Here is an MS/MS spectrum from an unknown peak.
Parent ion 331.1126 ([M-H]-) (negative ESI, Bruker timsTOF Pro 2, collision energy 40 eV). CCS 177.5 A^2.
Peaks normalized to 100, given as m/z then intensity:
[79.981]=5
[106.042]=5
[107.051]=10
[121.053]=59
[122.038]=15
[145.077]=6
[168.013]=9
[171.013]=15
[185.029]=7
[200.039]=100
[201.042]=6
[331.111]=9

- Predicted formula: C17H20N2O3S
- Functional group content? methoxy; primary amine; sulfonamide; benzene ring
- Which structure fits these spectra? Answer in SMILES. COc1ccc(C)cc1S(=O)(=O)NC1Cc2ccccc2C1N
